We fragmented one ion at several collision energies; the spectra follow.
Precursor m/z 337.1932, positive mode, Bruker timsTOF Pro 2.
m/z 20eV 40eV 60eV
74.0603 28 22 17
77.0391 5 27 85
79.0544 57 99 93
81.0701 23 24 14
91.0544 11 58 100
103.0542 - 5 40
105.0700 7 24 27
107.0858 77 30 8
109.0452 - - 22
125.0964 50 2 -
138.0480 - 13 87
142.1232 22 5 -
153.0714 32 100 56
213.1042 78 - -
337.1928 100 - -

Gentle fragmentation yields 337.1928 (C18H26FN2O3+) as the main ion, while stronger fragmentation makes 91.0544 (C7H7+) the main ion.
1. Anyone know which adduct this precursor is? [M+H]+
2. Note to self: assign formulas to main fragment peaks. 213.1042 C10H14FN2O2+; 153.0714 C9H10FO+; 142.1232 C8H16NO+; 138.0480 C8H7FO+; 125.0964 C8H13O+; 109.0452 C7H6F+; 107.0858 C8H11+; 105.0700 C8H9+
3. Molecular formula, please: C18H25FN2O3
4. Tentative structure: COc1cc(C(C)NC(=O)NC2CCOC(C3CC3)C2)ccc1F
